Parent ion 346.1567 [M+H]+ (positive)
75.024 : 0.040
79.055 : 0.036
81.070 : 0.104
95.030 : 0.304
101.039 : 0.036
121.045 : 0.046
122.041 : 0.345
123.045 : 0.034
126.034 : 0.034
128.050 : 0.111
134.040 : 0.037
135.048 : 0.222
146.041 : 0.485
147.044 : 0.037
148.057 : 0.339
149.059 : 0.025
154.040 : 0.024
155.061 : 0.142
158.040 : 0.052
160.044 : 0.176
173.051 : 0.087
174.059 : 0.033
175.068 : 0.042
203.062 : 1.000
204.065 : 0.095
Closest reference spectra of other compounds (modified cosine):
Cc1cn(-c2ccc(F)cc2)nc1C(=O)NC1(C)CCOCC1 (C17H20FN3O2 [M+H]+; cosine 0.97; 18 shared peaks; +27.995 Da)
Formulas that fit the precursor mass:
C18H20FN3O3 (+1.6 ppm), C11H28N3O5PS (+2.0 ppm), C15H27ClF3NS (-3.1 ppm), C13H21ClFN7O (+4.1 ppm), C13H26F2NO5P (-6.5 ppm); 59 CHNOPSFCl formulas within 10 ppm
Based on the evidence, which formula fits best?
C18H20FN3O3
Please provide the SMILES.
Cc1cn(-c2ccc(F)cc2)nc1C(=O)NC1CCC(C(=O)O)CC1
MS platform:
Bruker timsTOF Pro 2
Collision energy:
60 eV
CCS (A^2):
187.3
